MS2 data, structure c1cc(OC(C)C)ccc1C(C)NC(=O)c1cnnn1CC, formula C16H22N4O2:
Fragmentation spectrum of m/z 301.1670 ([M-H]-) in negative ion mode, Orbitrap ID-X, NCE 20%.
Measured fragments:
68.0501 (100)
301.1665 (35)
96.0563 (24)
40.0189 (7)
